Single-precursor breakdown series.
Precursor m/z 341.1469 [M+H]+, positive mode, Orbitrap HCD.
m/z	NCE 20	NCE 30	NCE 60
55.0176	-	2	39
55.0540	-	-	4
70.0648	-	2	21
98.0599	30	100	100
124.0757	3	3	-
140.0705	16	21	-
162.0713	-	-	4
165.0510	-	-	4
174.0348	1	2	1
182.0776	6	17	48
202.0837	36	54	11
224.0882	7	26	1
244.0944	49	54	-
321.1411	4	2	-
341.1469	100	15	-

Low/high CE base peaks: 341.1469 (C17H20F3N2O2+) / 98.0599 (C5H8NO+).
1. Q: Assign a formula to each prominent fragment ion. 244.0944 C12H13F3NO+; 224.0882 C12H12F2NO+; 202.0837 C10H11F3N+; 182.0776 C10H10F2N+; 140.0705 C7H10NO2+; 98.0599 C5H8NO+; 70.0648 C4H8N+; 55.0176 C3H3O+
2. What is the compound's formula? C17H19F3N2O2
3. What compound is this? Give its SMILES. C1CC(=O)NC(CC(=O)N2CCc3cccc(C(F)(F)F)c3C2)C1
